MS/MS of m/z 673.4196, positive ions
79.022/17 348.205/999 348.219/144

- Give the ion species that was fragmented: [2M+Na]+
- exact_mass_neutral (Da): 325.2154
- So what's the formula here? C20H27N3O
- Calculate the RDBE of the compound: 9
- Instrument: Bruker timsTOF Pro 2
- Which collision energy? 20 eV
- CCS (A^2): 264.4
